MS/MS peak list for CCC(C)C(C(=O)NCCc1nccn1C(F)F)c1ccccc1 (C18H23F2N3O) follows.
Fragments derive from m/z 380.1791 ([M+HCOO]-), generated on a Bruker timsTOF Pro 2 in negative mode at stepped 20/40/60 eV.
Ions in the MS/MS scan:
81.0471 48
110.0728 130 C5H8N3-
136.0521 29 C6H6N3O-
284.1758 604 C17H22N3O-
334.1733 999 C18H22F2N3O-
Collision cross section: 189.5
